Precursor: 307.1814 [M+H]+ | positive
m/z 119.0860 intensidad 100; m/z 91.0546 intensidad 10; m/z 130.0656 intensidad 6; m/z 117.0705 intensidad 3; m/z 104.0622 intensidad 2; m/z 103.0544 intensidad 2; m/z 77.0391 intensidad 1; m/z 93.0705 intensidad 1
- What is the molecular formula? C20H22N2O
- Structural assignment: Cc1ccc(CN(C)C(=O)Cc2c[nH]c3ccccc23)c(C)c1
- Instrument: Bruker timsTOF Pro 2
- Which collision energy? 40 eV
- CCS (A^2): 178.0
